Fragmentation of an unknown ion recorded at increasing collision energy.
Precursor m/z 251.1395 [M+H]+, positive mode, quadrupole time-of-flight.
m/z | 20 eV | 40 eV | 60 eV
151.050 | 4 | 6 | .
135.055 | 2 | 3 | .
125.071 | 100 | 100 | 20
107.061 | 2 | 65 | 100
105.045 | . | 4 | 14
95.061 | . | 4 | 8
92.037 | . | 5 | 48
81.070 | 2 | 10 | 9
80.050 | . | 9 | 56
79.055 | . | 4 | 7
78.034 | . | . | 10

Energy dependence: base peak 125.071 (C6H9N2O+) at low CE -> 107.061 (C6H7N2+) at high CE.
Proposed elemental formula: C13H18N2O3. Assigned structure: c1(O)nc(C)ccc1NC(=O)C(C)(O)C1CCC1.
